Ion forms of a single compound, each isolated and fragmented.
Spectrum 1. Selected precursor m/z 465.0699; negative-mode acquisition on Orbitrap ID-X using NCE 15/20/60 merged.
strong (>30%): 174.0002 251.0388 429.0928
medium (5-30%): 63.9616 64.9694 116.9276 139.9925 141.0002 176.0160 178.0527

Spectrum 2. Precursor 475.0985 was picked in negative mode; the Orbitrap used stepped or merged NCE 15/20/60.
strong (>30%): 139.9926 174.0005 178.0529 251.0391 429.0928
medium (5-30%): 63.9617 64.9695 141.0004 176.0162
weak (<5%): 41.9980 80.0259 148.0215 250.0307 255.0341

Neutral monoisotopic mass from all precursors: 430.1005 from 465.0699 as [M+Cl]-, 430.1003 from 475.0985 as [M+HCOO]-.
What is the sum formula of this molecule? C21H22N2O4S2
Assign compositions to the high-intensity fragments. from the [M+Cl]- precursor, 429.0928 C21H21N2O4S2-; 178.0527 C6H12NO3S-; 141.0002 C6H5O2S-; 139.9925 C6H4O2S-; 63.9616 O2S-
Deduced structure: CN(CC1CCCO1)S(=O)(=O)c1ccc(C(=O)Nc2ccc3sccc3c2)cc1
